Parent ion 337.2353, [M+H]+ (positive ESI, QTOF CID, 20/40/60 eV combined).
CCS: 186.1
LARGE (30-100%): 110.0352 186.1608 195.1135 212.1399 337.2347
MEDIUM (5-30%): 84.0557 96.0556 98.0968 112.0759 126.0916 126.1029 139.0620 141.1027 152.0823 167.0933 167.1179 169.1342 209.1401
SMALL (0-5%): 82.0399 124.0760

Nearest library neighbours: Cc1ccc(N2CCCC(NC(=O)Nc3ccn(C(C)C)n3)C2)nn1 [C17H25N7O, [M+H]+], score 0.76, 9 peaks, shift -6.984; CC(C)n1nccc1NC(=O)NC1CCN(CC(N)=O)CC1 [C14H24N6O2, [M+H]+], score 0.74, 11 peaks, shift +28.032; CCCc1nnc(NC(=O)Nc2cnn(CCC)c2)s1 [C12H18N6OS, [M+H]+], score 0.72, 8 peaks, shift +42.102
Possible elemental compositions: C16H28N6O2 (+1.9 ppm), C16H36N2OS2 (+3.3 ppm), C15H33ClN4O2 (-3.5 ppm), C20H32O4 (-6.1 ppm), C16H33FN2O2S (+10.0 ppm); 20 CHNOPSFCl formulas within 10 ppm
Elemental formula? C16H28N6O2
Any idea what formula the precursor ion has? C16H29N6O2+
Which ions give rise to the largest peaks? 212.1399 C10H18N3O2+; 195.1135 C10H15N2O2+; 186.1608 C9H20N3O+; 152.0823 C7H10N3O+; 110.0352 C4H4N3O+
Precursor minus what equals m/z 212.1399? C6H11N3
Tentative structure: CC(C)n1nccc1NC(=O)NCCCN1CCC(C(N)=O)CC1
Compound: 1-[3-({[1-(propan-2-yl)-1H-pyrazol-5-yl]carbamoyl}amino)propyl]piperidine-4-carboxamide
